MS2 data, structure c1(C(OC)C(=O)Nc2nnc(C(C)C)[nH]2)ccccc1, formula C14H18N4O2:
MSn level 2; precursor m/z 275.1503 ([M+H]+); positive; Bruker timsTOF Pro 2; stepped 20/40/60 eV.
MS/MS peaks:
m/z 77.0386: 7 C6H5+ | 79.0544: 2 C6H7+ | 90.0464: 3 C7H6+ | 91.0542: 3 C7H7+ | 95.0354: 5 C3H3N4+ | 104.0497: 8 C7H6N+ | 106.0655: 4 C7H8N+ | 107.0495: 5 C7H7O+ | 116.0501: 3 C8H6N+ | 117.0575: 6 C8H7N+ | 119.0612: 2 | 121.0515: 8 C5H5N4+ | 121.0649: 6 C8H9O+ | 131.0610: 3 | 137.0827: 26 C6H9N4+ | 173.0830: 6 C9H9N4+ | 199.0987: 33 C11H11N4+ | 215.1299: 100 C12H15N4+ | 243.1249: 75 C13H15N4O+ | 275.1509: 6 C14H19N4O2+.
